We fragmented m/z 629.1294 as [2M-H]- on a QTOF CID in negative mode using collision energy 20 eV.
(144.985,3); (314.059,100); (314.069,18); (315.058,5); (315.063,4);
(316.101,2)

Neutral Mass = 315.0674
Formula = C14H15ClFNO4
Smiles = O=C(O)C1CCCN(C(=O)COc2ccc(F)c(Cl)c2)C1
